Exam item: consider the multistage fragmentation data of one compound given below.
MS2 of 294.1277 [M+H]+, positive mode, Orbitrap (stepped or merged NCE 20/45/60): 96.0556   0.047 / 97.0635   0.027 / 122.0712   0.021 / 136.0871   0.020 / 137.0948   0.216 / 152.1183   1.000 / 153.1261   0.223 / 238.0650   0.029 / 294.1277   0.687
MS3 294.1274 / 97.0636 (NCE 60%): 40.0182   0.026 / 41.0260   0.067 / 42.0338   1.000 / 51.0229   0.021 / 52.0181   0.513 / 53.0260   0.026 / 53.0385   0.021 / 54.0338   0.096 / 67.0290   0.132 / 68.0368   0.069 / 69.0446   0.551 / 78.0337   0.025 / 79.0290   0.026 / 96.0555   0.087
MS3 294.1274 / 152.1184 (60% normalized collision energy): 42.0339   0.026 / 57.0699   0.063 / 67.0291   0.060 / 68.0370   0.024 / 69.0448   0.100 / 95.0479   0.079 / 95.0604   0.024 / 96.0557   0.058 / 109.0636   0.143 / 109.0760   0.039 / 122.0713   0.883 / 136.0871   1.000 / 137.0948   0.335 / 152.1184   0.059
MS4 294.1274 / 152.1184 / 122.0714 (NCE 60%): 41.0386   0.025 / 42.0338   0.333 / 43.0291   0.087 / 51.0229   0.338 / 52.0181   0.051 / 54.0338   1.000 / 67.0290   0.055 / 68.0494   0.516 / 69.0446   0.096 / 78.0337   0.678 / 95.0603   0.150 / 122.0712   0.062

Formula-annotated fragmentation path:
C14H20N3O2S+, minus C10H13O2S gives C4H7N3+
C14H20N3O2S+, minus C6H6O2S gives C8H14N3+, minus C2H6 gives C6H8N3+
FORMULA	C14H19N3O2S
NAME	N-(3-tert-butyl-1-methyl-1H-pyrazol-5-yl)benzenesulfonamide
SMILES	Cn1nc(C(C)(C)C)cc1NS(=O)(=O)c1ccccc1
